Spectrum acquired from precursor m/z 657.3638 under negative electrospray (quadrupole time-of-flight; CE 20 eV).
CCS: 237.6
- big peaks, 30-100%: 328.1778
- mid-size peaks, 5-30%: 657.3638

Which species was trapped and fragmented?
[2M-H]-
Anyone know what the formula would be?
C17H23N5O2
What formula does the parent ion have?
C34H45N10O4-
Which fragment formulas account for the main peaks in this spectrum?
328.1778 C17H22N5O2-
